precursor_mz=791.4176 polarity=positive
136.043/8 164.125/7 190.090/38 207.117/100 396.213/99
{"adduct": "[2M+H]+", "formula": "C17H31F2N3O3S", "fragments": "164.125 C8H16F2N+", "groups": "sulfonamide; urea; piperidine", "smiles": "CCCS(=O)(=O)N1CCC(NC(=O)NC(C)C2CCC(F)(F)CC2)CC1", "instrument": "Bruker timsTOF Pro 2", "collision_energy": "20/40/60 eV combined", "ccs": "277.6"}
